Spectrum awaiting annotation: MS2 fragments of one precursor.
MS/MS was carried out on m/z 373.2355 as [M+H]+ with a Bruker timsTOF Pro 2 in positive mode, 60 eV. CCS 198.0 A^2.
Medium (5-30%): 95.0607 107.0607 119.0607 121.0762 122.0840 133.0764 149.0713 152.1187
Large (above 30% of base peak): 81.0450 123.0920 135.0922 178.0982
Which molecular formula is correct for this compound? C19H28N6O2
Predicted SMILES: CC(NC(=O)N1CCCC(c2ncc[nH]2)C1)c1nc(C2CCCCC2)no1
